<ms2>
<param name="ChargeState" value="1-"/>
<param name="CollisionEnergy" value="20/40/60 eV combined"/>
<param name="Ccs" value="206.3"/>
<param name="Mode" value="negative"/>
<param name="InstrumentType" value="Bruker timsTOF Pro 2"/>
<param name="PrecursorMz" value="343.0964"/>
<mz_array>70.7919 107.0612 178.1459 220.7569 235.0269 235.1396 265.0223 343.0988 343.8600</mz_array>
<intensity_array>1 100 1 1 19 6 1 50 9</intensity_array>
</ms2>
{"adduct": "[M-H]-", "formula": "C17H17ClN4O2", "rdbe": "11", "groups": "lactam, urea, benzene ring, pyridine, aryl chloride", "smiles": "Cc1cnccc1NC(=O)NC1CCN(c2ccc(Cl)cc2)C1=O"}
